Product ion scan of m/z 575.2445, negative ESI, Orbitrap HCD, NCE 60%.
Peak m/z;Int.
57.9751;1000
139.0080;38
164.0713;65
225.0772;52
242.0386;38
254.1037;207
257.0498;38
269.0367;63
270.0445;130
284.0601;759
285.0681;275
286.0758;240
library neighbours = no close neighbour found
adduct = [M-H]-
formula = C30H36N6O4S
name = IL-15-IN-1
smiles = CCOC(=O)c1cccc(NC(=O)CCCCCCCSc2nnc(Cc3nn(C)c(=O)c4ccccc34)n2C)c1
